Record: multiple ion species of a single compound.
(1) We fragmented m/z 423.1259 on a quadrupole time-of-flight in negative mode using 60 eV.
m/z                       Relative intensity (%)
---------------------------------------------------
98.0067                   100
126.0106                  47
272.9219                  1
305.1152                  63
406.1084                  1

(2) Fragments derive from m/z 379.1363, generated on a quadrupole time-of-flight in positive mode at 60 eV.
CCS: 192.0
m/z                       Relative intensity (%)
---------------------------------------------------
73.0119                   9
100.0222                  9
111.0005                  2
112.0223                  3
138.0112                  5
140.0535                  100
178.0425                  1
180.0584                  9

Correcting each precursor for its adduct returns 378.1277 from 423.1259 as [M+HCOO]-, 378.1290 from 379.1363 as [M+H]+.
1. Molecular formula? C18H23ClN4OS
2. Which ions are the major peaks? from the [M+H]+ precursor, 180.0584 C8H10N3S+; 140.0535 C7H10NS+; 138.0112 C7H5ClN+; 100.0222 C4H6NS+
3. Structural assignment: Cc1cnc(C(C)(C)NC(=O)NC2CCN(c3cccc(Cl)c3)C2)s1
